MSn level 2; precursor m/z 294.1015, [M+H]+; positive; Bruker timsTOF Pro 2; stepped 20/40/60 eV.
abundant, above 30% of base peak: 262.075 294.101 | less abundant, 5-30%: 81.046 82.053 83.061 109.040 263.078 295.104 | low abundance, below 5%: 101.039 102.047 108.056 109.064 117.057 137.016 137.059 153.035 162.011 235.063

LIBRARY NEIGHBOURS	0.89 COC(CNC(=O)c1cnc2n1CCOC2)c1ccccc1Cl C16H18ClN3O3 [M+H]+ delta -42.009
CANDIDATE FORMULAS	C10H17FN3O4P (+0.5 ppm), C7H16ClN9S (+1.5 ppm), C13H21Cl2NO2 (-2.4 ppm), C14H16ClN3O2 (+3.8 ppm), C8H16F4N3O2P (+8.9 ppm); 37 CHNOPSFCl formulas within 10 ppm
FORMULA	C14H16ClN3O2
PRECURSOR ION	C14H17ClN3O2+
FRAGMENTS	262.075 C13H13ClN3O+; 109.040 C5H5N2O+; 83.061 C4H7N2+; 82.053 C4H6N2+; 81.046 C4H5N2+
SMILES	COC(CNC(=O)c1cncn1C)c1ccc(Cl)cc1
NAME	N-[2-(4-chlorophenyl)-2-methoxyethyl]-1-methyl-1H-imidazole-5-carboxamide
